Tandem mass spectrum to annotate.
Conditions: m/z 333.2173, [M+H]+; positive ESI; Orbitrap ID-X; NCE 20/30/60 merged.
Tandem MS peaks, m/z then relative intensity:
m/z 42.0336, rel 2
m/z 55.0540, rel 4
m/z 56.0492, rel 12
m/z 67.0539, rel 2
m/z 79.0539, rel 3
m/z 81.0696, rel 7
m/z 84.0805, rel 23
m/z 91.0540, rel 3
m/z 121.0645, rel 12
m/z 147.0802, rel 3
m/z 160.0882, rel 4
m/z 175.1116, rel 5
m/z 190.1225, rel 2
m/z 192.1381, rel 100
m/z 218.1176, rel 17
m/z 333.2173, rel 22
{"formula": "C19H28N2O3", "smiles": "COc1cccc(C2CCN(C(=O)NC3CCC(O)CC3)CC2)c1"}
